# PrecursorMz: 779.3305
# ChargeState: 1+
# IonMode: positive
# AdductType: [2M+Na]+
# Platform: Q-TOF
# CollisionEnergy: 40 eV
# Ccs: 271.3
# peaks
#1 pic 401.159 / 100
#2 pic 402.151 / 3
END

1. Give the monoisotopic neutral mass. 378.1692
2. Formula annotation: C21H22N4O3
